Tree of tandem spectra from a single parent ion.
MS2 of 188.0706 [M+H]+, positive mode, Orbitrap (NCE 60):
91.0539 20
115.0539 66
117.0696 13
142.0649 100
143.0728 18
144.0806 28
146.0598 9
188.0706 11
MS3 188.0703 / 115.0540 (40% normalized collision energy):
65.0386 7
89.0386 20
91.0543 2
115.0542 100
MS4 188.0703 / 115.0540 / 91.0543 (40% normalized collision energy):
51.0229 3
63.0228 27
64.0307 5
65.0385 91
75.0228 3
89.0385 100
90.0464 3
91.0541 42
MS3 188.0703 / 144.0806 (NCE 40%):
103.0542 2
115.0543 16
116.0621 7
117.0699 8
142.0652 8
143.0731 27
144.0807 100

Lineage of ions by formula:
C11H10NO2+, minus CO2 gives C10H10N+
1. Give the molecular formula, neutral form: C11H9NO2
2. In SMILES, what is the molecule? Cc1cc2cccc(C(=O)O)c2cn1
